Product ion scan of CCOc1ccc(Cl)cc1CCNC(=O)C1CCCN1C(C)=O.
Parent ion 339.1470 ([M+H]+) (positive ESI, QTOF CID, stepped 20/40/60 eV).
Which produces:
339.1474=4 C17H24ClN2O3+|297.1364=3 C15H22ClN2O2+|140.0713=59 C7H10NO2+|112.0761=100 C6H10NO+|70.0653=100 C4H8N+
Collision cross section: 174.0
